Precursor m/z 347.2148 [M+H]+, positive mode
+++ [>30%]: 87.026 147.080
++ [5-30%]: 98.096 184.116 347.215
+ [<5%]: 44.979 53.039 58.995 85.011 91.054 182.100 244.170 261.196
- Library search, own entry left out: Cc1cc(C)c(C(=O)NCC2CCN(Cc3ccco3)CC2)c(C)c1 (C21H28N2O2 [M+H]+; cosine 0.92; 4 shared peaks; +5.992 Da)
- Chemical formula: C20H30N2OS
- Translate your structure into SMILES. CCCc1ccc(C(=O)NCC2CCN(C3CCSC3)CC2)cc1
- MS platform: Orbitrap ID-X
- CE: NCE 45
